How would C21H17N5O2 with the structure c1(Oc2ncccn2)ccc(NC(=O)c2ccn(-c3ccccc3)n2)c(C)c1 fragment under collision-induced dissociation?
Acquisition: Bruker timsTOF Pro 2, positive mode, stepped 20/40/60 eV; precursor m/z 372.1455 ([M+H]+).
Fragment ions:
(171.056,100)
(116.050,15)
(372.146,12)
(142.053,7)
(89.039,3)
